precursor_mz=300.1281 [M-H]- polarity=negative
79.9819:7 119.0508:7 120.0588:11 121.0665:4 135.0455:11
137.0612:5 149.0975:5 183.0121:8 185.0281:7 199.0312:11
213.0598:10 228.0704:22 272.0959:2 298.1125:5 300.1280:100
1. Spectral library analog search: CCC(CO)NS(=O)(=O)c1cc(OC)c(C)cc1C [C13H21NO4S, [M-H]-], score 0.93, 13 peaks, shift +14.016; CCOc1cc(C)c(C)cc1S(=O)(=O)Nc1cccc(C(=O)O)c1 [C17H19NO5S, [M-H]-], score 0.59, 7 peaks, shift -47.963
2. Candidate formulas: C14H23NO4S (+2.0 ppm), C15H19N5S (-2.5 ppm), C9H24ClN5O2S (+4.8 ppm), C11H22ClF2N3O2 (-4.9 ppm), C15H16FN5O (+4.9 ppm); 27 CHNOPSFCl formulas within 10 ppm
3. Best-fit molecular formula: C14H23NO4S
4. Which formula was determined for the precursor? C14H22NO4S-
5. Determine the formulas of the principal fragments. 228.0704 C10H14NO3S-, 213.0598 C10H13O3S-, 199.0312 C8H9NO3S-, 183.0121 C8H7O3S-, 120.0588 C8H8O-
6. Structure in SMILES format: CCOc1cc(S(=O)(=O)NC(CC)CO)c(C)cc1C
7. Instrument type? Bruker timsTOF Pro 2
8. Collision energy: 20/40/60 eV combined
9. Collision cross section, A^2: 172.1
